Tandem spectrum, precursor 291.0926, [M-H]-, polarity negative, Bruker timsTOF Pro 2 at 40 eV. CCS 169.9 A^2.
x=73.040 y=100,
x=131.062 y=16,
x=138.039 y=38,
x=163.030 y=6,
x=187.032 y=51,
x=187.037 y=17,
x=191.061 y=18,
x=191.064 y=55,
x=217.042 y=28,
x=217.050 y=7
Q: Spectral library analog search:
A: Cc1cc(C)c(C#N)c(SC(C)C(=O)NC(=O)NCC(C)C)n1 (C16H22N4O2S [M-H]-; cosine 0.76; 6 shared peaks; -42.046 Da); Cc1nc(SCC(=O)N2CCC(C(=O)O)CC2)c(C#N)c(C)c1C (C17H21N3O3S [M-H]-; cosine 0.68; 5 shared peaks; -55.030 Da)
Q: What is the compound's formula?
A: C13H16N4O2S
Q: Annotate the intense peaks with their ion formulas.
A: 217.042 C11H9N2OS-, 191.064 C10H11N2S-, 187.032 C10H7N2S-, 138.039 C7H8NS-, 73.040 C2H5N2O-
Q: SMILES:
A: CNC(=O)NC(=O)C(C)Sc1nc(C)cc(C)c1C#N
